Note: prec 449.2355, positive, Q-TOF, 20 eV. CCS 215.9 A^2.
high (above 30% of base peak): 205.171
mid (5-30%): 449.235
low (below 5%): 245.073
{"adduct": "[M+H]+", "formula": "C26H29FN4O2", "smiles": "CCN(C(=O)Nc1cccn(Cc2ccc(F)cc2)c1=O)C1CCN(Cc2ccccc2)C1"}
